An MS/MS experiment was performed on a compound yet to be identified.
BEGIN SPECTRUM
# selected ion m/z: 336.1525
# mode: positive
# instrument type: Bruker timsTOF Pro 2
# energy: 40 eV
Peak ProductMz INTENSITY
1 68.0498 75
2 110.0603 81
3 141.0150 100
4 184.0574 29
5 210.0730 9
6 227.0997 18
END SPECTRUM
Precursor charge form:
[M+H]+
What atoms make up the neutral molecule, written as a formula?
C17H19F2N3O2
Library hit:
1-(2,6-difluorobenzoyl)-4-[(3,5-dimethyl-1,2-oxazol-4-yl)methyl]piperazine
Elucidated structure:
Cc1noc(C)c1CN1CCN(C(=O)c2c(F)cccc2F)CC1
